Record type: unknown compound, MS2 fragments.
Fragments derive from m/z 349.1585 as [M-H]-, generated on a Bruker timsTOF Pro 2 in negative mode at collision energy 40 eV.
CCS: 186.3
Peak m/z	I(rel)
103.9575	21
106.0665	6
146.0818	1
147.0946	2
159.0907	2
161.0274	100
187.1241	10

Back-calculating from [M-H]-, 349.1585 + 1.0073 yields a neutral mass of 350.1658 Da.
Exam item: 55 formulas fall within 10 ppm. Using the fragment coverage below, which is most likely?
C18H26N2O3S -1.8 ppm, 100%
C15H27FN2O4S -5.1 ppm, 93%
C16H31O4PS -6.5 ppm, 94%
C17H31ClO3S -7.0 ppm, 94%
The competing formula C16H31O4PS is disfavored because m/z 106.0665, explained by C18H26N2O3S as C7H8N-, is not a subformula ion of it.
Final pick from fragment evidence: C18H26N2O3S, at -1.8 ppm, RDBE 7.
Annotated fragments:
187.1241 C12H15N2-, loss of C6H10O3S
161.0274 C6H9O3S-, loss of C12H16N2
106.0665 C7H8N-, loss of C11H17NO3S
103.9575 C2O3S-, loss of C16H25N2
Explained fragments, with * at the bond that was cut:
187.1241 *N1CCN(C2CC2)c2c(C)cccc21
161.0274 *C(=O)CS(=O)(=O)CC(C)C
103.9575 *C(=O)CS(*)(=O)=O
Top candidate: 1-(4-cyclopropyl-5-methyl-1,2,3,4-tetrahydroquinoxalin-1-yl)-2-(2-methylpropanesulfonyl)ethan-1-one, C18H26N2O3S, SMILES C(C(=O)N1CCN(C2CC2)c2c(C)cccc21)S(=O)(=O)CC(C)C
